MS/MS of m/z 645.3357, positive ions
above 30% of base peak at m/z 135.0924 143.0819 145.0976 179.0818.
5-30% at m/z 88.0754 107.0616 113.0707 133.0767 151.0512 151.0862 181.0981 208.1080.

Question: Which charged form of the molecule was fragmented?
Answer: [2M+H]+
Question: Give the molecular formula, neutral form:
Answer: C15H22N4O4
Question: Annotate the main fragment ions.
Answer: 179.0818 C9H11N2O2+, 145.0976 C6H13N2O2+, 143.0819 C6H11N2O2+, 135.0924 C8H11N2+, 113.0707 C5H9N2O+
Question: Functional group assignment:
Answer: amide; lactam; methoxy; pyrazole
Question: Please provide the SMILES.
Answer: COCCN1CN(C(=O)C2CCCOC2c2cn[nH]c2)CC1=O
Question: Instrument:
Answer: Bruker timsTOF Pro 2
Question: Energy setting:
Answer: 60 eV
Question: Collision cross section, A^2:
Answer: 247.1
